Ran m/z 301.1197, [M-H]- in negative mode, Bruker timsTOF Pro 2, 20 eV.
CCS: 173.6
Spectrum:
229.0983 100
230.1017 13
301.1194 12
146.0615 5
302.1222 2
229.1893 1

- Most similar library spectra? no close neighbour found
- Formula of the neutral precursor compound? C16H18N2O4
- Propose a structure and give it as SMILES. O=C(O)CCN(C(=O)c1ccc2c(c1)CCC(=O)N2)C1CC1
